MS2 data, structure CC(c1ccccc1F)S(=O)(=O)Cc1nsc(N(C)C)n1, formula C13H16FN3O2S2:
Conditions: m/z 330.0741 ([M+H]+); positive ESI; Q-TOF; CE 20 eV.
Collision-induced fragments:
large, 30-100%: 123.061 144.060 | medium, 5-30%: 146.055 246.106 266.112 | small, 0-5%: 330.074
